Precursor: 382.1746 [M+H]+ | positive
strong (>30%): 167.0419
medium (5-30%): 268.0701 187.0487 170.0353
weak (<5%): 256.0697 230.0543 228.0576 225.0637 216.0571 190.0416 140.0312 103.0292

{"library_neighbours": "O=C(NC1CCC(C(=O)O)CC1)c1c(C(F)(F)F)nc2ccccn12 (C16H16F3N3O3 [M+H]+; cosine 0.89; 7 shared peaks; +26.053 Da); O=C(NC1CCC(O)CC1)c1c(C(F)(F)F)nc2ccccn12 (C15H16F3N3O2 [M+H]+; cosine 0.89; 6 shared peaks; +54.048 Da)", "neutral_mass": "381.1664", "formula": "C19H22F3N3O2", "fragments": "268.0701 C12H9F3N3O+, 187.0487 C8H6F3N2+, 167.0419 C8H5F2N2+", "groups": "amide; pyridine; imidazole; trifluoromethyl", "smiles": "c1ccc2nc(C(F)(F)F)c(C(=O)NC3CCOC4(CCCCC4)C3)n2c1", "instrument": "Bruker timsTOF Pro 2", "collision_energy": "60 eV", "ccs": "191.7"}
